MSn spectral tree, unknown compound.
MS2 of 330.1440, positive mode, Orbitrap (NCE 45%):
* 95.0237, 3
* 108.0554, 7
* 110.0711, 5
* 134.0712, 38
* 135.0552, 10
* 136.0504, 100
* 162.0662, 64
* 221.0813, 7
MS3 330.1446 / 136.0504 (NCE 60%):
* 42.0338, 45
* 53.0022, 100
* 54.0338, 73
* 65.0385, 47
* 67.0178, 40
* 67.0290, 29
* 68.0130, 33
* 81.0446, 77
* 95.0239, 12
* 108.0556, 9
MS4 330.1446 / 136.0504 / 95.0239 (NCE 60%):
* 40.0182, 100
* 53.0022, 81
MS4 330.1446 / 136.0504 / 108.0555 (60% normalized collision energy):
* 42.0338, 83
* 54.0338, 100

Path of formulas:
C17H20N3O4+, minus C11H14O3 gives C6H6N3O+, minus C2H3N gives C4H3N2O+
C17H20N3O4+, minus C11H14O3 gives C6H6N3O+, minus CO gives C5H6N3+
Q: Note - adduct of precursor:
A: [M+H]+
Q: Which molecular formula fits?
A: C17H19N3O4
Q: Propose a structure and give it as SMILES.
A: c1nc(N)nc2c1C(=O)CC(c1cc(OC)c(OC)c(OC)c1)C2
Q: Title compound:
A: 2-amino-7-(3,4,5-trimethoxyphenyl)-7,8-dihydroquinazolin-5(6H)-one
